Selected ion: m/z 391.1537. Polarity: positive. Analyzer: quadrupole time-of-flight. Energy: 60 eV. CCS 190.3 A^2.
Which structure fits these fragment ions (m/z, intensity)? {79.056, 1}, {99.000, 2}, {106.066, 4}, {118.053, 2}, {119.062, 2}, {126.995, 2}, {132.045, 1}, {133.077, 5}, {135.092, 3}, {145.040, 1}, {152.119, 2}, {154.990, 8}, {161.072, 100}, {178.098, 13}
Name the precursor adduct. [M+H]+. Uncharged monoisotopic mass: 390.1459. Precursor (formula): C19H24ClN4O3+. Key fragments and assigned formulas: 178.098 C9H12N3O+; 161.072 C9H9N2O+; 154.990 C7H4ClO2+; 135.092 C8H11N2+; 133.077 C8H9N2+; 106.066 C7H8N+. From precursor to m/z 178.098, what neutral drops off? C10H12ClNO2. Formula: C19H23ClN4O3. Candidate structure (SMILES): CC(C)NC(=O)c1cnn2c1CC(CNC(=O)c1cc(Cl)ccc1O)CC2.
